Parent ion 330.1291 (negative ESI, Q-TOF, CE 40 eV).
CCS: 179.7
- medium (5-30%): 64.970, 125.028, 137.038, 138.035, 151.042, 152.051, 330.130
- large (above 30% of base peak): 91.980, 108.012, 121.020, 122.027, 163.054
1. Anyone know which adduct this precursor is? [M-H]-
2. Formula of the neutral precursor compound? C14H22FN3O3S
3. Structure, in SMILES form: CCCNS(=O)(=O)N1CCN(c2ccc(F)cc2OC)CC1
